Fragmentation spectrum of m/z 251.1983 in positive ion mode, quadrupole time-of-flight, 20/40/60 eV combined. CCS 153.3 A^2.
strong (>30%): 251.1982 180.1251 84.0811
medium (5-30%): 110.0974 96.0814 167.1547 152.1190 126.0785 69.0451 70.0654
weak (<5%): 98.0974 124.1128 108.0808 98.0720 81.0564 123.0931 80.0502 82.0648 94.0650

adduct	[M+H]+
precursor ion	C12H23N6+
fragments	180.1251 C8H14N5+; 110.0974 C7H12N+; 84.0811 C5H10N+
neutral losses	C4H9N (pyrrolidine) to 180.1251
formula	C12H22N6
groups	tertiary amine, piperidine, pyrrolidine
smiles	Cn1nnc(CN2CCC(N3CCCC3)CC2)n1
